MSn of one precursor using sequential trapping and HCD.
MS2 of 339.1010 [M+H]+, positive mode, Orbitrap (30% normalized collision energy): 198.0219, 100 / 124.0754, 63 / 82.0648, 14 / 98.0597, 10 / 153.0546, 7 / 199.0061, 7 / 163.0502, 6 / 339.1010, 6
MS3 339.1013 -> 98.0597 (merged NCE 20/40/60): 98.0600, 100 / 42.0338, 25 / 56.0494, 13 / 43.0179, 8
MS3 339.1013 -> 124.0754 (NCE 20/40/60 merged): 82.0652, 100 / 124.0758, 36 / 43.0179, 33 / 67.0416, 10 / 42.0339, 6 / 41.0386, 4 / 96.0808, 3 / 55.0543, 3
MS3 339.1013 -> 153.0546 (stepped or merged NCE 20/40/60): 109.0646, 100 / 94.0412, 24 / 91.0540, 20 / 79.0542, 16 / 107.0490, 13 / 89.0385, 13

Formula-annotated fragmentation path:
C15H19N2O5S+ -(C10H11NO4S)-> C5H8NO+
C15H19N2O5S+ -(C8H9NO4S)-> C7H10NO+
1. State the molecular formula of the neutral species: C15H18N2O5S
2. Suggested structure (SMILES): Cc1cc(C(=O)O)ccc1S(=O)(=O)NC(C)c1c(C)noc1C
